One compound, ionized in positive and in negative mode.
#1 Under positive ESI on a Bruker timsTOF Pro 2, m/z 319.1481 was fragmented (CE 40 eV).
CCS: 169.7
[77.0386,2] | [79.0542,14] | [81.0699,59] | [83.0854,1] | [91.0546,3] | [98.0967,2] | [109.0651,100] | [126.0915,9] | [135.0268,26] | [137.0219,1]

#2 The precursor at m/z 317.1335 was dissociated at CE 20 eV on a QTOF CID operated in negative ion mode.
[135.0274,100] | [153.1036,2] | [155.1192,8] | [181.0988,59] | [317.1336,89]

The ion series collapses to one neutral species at 318.1408 from 319.1481 as [M+H]+, 318.1408 from 317.1335 as [M-H]-.
formula: C17H22N2O2S
fragments: from the [M+H]+ precursor, 135.0268 C8H7S+; 126.0915 C7H12NO+; 109.0651 C7H9O+; 81.0699 C6H9+; 79.0542 C6H7+
smiles: CNC(=O)C1CCCCC1NC(=O)C1CSc2ccccc21
